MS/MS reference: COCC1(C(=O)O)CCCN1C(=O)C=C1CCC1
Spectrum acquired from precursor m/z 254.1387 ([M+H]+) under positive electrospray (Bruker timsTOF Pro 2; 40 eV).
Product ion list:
ABUNDANT [above 30% of base peak]	128.0710 114.0919 95.0499 82.0659
LESS ABUNDANT [5-30%]	194.0818 160.0974 110.0607 100.0763 67.0187
LOW ABUNDANCE [below 5%]	85.0660 84.0813 80.0504
